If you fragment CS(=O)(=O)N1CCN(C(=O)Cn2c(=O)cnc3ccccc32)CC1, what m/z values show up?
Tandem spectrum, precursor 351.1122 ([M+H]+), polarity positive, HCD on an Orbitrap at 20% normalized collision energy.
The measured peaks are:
187.0499 100 C10H7N2O2+
165.0690 6 C5H13N2O2S+
159.0550 8
